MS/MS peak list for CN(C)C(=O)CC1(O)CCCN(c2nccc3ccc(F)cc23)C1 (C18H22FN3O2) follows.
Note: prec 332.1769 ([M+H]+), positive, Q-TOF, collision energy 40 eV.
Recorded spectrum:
0-5%	140.107 [C8H14NO+]	146.041 [C9H5FN+]	162.059 [C9H7FN2+]	163.067 [C9H8FN2+]	199.069 [C12H8FN2+]	213.083 [C13H10FN2+]	227.098 [C14H12FN2+]	243.126
5-30%	72.044 [C3H6NO+]	152.107 [C9H14NO+]	241.077 [C14H10FN2O+]	245.109 [C14H14FN2O+]	269.108 [C16H14FN2O+]	314.165 [C18H21FN3O+]
30-100%	175.067 [C10H8FN2+]	241.114 [C15H14FN2+]
